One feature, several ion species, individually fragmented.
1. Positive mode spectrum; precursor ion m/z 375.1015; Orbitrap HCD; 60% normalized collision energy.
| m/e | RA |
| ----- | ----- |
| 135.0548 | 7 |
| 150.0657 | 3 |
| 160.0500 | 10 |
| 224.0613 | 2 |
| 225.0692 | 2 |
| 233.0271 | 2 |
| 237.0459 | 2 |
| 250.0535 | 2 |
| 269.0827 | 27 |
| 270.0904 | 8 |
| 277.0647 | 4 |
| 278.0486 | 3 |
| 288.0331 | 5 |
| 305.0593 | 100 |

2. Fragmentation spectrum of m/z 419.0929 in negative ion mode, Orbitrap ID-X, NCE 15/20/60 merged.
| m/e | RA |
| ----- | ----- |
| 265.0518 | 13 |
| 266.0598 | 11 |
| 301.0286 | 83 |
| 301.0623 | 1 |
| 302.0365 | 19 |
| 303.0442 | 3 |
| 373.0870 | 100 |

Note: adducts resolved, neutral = 374.0942 from 375.1015 as [M+H]+; 374.0947 from 419.0929 as [M+HCOO]-.
Q: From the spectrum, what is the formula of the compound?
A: C18H16ClFN4O2
Q: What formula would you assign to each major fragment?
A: from the [M+HCOO]- precursor, 373.0870 C18H15ClFN4O2-
Q: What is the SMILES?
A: Nc1cc2c(Nc3ccc(F)c(Cl)c3)ncnc2cc1OC1CCOC1
